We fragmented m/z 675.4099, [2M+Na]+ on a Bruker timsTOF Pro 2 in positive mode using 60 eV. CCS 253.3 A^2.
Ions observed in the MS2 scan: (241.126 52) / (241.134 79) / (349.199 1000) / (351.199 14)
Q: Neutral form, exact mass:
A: 326.2107
Q: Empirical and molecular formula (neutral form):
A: C19H26N4O
Q: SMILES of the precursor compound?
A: CCN(CC)C(=O)C(c1ccccc1)N1CC(n2cc(C)cn2)C1
